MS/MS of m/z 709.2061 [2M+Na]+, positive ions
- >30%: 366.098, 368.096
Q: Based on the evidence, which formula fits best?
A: C18H18ClN3O2
Q: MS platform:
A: Bruker timsTOF Pro 2
Q: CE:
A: stepped 20/40/60 eV
Q: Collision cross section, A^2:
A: 262.2
